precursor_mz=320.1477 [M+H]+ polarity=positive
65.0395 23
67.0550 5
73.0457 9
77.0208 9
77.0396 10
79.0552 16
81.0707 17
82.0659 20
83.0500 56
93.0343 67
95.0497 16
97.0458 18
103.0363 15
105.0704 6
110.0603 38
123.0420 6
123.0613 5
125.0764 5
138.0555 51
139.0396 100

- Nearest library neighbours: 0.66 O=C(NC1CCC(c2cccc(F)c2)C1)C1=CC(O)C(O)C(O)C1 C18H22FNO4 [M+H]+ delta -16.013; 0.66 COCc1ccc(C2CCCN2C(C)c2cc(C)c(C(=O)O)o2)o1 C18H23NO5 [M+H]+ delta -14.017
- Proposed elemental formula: C15H20F3NO3
- Can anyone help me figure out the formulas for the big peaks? 139.0396 C7H7O3+, 138.0555 C7H8NO2+, 83.0500 C5H7O+
- Structure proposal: Cc1cc(CO)oc1C(=O)NC1CCCCC1CC(F)(F)F
- Instrument: Bruker timsTOF Pro 2
- Collision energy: 60 eV
- CCS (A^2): 171.2
